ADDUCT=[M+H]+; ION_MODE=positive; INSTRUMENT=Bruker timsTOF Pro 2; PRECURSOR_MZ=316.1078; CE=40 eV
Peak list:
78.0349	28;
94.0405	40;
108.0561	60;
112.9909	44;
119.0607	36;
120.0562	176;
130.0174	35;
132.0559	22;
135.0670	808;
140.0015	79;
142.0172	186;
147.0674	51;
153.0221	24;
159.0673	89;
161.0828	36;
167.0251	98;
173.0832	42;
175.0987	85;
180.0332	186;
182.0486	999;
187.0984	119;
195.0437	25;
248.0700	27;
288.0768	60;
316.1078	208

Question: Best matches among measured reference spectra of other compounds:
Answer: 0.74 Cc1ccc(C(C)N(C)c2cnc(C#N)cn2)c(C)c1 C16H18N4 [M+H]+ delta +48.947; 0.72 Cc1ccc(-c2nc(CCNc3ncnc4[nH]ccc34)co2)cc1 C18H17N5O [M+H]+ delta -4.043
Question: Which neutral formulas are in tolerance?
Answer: C14H14ClN7 (+1.9 ppm), C15H9N9 (+7.7 ppm), C13H15F2N3O4 (-8.1 ppm), C8H21N5O4S2 (-9.4 ppm); 52 CHNOPSFCl formulas within 10 ppm
Question: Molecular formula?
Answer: C14H14ClN7
Question: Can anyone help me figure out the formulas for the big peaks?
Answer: 182.0486 C8H9ClN3+; 142.0172 C5H5ClN3+; 135.0670 C6H7N4+
Question: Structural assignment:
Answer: Clc1cnc(N2CCC(Nc3ccc4nccn4n3)C2)nc1
